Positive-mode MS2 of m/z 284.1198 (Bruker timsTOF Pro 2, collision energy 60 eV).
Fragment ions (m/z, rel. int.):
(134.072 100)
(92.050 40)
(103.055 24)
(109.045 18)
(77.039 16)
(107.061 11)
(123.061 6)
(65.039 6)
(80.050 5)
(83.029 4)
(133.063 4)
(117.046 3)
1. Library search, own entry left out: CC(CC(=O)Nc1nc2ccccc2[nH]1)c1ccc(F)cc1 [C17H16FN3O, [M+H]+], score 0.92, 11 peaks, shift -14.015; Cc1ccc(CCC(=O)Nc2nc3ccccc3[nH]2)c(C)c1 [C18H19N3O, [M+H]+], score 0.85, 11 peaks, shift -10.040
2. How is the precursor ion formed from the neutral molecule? [M+H]+
3. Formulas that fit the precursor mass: C16H14FN3O (+1.5 ppm), C9H22N3O3PS (+2.0 ppm), C15H19ClFNO (-4.9 ppm), C19H13N3 (+5.6 ppm), C11H20F2NO3P (-8.3 ppm); 22 CHNOPSFCl formulas within 10 ppm
4. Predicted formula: C16H14FN3O
5. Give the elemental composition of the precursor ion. C16H15FN3O+
6. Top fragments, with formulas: 133.063 C9H9O+; 123.061 C8H8F+; 109.045 C7H6F+; 103.055 C8H7+; 77.039 C6H5+
7. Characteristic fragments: 109.045 = fluorobenzyl; 77.039 = phenyl
8. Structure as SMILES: O=C(CCc1ccccc1F)Nc1nc2ccccc2[nH]1
